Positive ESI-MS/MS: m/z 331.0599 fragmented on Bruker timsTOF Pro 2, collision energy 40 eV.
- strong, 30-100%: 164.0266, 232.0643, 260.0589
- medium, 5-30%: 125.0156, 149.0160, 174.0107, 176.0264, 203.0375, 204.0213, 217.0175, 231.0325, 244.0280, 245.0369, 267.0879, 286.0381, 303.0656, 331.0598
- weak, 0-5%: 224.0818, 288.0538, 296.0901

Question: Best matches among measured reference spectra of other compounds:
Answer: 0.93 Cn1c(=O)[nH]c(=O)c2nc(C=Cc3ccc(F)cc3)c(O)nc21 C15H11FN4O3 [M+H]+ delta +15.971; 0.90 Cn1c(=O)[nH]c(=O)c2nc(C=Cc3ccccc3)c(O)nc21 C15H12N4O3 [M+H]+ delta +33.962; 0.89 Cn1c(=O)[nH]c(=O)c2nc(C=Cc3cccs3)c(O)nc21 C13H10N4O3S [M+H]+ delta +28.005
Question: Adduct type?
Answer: [M+H]+
Question: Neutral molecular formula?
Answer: C15H11ClN4O3
Question: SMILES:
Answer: c1(O)nc2c(nc1C=Cc1ccc(Cl)cc1)c(=O)[nH]c(=O)n2C
